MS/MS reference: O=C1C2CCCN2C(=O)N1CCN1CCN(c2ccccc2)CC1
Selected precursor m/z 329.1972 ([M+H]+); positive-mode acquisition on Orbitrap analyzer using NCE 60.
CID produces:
{70.0284, 3.2} <C3H4NO+>, {70.0648, 26.0} <C4H8N+>, {84.0804, 2.4} <C5H10N+>, {96.0440, 3.1} <C5H6NO+>, {120.0805, 10.4} <C8H10N+>, {139.0864, 100.0} <C7H11N2O+>, {160.0995, 3.8} <C10H12N2+>, {167.0816, 18.4} <C8H11N2O2+>
